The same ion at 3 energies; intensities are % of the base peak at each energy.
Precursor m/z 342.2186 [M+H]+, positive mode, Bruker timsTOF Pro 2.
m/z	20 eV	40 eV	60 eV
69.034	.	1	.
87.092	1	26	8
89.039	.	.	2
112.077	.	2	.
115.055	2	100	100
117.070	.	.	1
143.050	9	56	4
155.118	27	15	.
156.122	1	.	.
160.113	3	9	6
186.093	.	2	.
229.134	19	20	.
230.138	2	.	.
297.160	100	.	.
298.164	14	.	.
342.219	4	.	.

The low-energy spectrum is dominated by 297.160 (C18H21N2O2+), the high-energy spectrum by 115.055 (C9H7+).
fragments	297.160 C18H21N2O2+, 229.134 C14H17N2O+, 155.118 C8H15N2O+, 143.050 C10H7O+, 115.055 C9H7+, 87.092 C4H11N2+
formula	C20H27N3O2
smiles	c1ccc2c(c1)C(C(=O)N1CCN(C(=O)C3CC3)CC1)(N(C)C)CC2
